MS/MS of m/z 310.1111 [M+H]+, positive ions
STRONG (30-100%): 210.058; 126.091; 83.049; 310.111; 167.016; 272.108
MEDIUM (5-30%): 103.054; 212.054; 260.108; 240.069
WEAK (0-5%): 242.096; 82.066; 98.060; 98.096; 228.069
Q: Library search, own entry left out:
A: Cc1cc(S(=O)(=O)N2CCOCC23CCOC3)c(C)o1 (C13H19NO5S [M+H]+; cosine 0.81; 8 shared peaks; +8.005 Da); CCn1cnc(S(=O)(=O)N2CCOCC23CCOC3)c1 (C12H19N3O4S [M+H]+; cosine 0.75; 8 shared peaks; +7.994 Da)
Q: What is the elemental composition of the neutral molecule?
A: C15H19NO4S
Q: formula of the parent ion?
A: C15H20NO4S+
Q: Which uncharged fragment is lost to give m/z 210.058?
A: C5H8O2
Q: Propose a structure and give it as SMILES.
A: C=Cc1ccc(S(=O)(=O)N2CCOCC23CCOC3)cc1
Q: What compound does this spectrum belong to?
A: 6-(4-ethenylbenzenesulfonyl)-2,9-dioxa-6-azaspiro[4.5]decane
Q: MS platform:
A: Bruker timsTOF Pro 2
Q: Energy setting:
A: 20 eV
Q: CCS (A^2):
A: 166.0
